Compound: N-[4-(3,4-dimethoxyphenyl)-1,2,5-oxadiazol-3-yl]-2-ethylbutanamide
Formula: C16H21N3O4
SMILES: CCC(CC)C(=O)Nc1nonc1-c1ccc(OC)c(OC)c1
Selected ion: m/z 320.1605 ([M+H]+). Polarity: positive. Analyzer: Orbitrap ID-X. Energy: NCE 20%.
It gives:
71.0854   45 (C5H11+) / 163.0627   41 / 193.0732   6 / 222.0874   20 (C10H12N3O3+) / 261.1234   12 / 275.1389   7 / 290.1625   100 / 320.1602   13 (C16H22N3O4+)
